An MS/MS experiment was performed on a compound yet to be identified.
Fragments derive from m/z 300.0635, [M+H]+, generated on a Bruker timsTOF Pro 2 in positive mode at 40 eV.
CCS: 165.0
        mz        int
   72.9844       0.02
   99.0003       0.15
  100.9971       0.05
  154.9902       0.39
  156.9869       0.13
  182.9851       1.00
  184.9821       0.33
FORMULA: C13H14ClNO5
SMILES: COC(=O)C(C)(C)NC(=O)c1cc(Cl)c2c(c1)OCO2
